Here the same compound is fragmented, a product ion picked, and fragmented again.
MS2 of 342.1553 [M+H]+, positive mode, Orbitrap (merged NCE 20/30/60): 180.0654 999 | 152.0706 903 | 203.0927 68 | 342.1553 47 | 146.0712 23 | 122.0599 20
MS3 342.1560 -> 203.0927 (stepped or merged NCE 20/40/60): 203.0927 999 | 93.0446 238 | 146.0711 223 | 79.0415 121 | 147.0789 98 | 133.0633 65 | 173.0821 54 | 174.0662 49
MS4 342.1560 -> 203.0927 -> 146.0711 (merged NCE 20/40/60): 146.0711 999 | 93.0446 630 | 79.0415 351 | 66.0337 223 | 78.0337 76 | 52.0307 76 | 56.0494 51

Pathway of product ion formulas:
C17H20N5O3+ -(C7H9NO2)-> C10H11N4O+ -(C2H3NO)-> C8H8N3+
- Formula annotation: C17H19N5O3
- Write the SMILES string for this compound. COc1cn(CC(=O)NCCc2nnc3ccccn23)c(C)cc1=O
